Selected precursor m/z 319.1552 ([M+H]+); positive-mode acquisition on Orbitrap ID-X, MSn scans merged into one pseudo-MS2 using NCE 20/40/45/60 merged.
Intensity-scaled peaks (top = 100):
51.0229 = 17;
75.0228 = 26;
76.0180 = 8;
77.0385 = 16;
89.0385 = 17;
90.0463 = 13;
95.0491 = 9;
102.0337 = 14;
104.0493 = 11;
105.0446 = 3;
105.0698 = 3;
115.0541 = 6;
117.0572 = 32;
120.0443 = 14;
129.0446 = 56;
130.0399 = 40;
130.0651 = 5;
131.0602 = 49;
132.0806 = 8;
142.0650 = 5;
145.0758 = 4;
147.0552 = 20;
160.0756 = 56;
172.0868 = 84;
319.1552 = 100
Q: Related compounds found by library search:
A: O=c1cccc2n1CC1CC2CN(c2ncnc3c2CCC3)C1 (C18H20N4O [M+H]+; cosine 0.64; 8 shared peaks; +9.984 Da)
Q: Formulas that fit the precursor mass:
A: C19H18N4O (-0.4 ppm), C16H19FN4O2 (-4.0 ppm), C16H24F2O2S (+4.5 ppm); 21 CHNOPSFCl formulas within 5 ppm
Q: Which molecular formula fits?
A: C19H18N4O
Q: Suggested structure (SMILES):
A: O=c1cccc2n1CC1CC2CN(c2cnc3ccccc3n2)C1
